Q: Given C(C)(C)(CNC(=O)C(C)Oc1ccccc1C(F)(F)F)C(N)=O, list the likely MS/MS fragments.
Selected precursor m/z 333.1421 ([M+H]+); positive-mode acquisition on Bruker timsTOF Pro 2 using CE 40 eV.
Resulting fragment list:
220.1138; 774
200.1073; 314 C13H14NO+
189.0529; 1000 C9H8F3O+
149.0403; 204
146.0606; 339 C9H8NO+
143.0309; 541 C7H5F2O+
98.0968; 484 C6H12N+
72.0809; 185 C4H10N+
CCS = 169.9
